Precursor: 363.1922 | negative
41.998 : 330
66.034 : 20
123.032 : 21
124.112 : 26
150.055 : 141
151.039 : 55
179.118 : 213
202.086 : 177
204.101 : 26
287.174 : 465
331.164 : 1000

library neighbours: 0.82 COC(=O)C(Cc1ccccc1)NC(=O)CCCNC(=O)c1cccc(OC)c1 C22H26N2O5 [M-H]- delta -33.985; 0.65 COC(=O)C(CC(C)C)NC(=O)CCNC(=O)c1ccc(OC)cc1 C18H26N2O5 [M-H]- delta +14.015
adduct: [M-H]-
formula: C19H28N2O5
diagnostic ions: 41.998 = cyanate
smiles: C(=O)(NCCCC(=O)NC(CC(C)C)C(=O)OC)c1ccc(OC)cc1
name: methyl N-(4-(((4-methoxyphenyl)carbonyl)amino)butanoyl)leucinate
instrument: Orbitrap ID-X
collision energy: stepped or merged NCE 15/20/60
